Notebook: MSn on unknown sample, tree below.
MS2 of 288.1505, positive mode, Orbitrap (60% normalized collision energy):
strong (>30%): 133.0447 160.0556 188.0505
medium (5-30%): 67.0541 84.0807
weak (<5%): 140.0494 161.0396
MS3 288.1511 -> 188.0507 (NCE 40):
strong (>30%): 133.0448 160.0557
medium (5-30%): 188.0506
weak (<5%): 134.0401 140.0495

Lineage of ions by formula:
C16H19FN3O+ -(C5H12N2)-> C11H7FNO+
ADDUCT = [M+H]+
FORMULA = C16H18FN3O
SMILES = c1(-c2c[nH]cc2C(=O)NCC(N)C2CC2)ccc(F)cc1
